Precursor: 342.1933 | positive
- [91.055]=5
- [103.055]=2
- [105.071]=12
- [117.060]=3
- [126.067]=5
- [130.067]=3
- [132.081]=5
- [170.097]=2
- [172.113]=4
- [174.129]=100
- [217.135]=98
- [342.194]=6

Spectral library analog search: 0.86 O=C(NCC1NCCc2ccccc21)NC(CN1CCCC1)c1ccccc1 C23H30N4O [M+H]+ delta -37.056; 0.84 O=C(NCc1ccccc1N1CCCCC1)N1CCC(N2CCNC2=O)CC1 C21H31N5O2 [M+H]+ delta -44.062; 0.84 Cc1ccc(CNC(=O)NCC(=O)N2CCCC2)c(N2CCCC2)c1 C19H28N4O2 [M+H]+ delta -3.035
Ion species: [M+H]+
Which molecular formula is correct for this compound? C18H23N5O2
Assign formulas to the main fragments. 217.135 C13H17N2O+; 174.129 C12H16N+; 105.071 C8H9+
List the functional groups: tertiary amine; urea; benzene ring; pyrrolidine
Candidate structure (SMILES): Cn1ccnc(NC(=O)NC(CN2CCCC2)c2ccccc2)c1=O
So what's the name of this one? 3-(4-methyl-3-oxo-3,4-dihydropyrazin-2-yl)-1-[1-phenyl-2-(pyrrolidin-1-yl)ethyl]urea
Which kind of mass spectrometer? Bruker timsTOF Pro 2
Energy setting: 20/40/60 eV combined
Collision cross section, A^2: 183.7
